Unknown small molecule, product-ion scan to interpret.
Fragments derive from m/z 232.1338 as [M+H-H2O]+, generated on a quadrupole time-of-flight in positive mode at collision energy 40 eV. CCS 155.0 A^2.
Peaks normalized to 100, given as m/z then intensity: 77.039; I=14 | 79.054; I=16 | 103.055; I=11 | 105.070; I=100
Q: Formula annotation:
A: C14H19NO3
Q: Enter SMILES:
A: CCCC(NC(=O)Cc1cccc(C)c1)C(=O)O
